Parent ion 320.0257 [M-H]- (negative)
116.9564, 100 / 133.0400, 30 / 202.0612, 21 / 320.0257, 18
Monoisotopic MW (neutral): 321.0339
Which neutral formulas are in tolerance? C8H12F4N3O2PS (+1.8 ppm), C9H6F3N5O5 (+2.7 ppm), C14H12ClN3O2S (-2.8 ppm), C11H12FNO7S (+3.5 ppm); 42 CHNOPSFCl formulas within 5 ppm
Formula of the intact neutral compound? C14H12ClN3O2S
Fragment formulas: 202.0612 C10H8N3O2-; 133.0400 C7H5N2O-; 116.9564 C4H2ClS-
Predicted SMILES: O=C(NCCn1cc(-c2ccoc2)cn1)c1ccc(Cl)s1
MS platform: Orbitrap ID-X
CE: 20% (normalized)
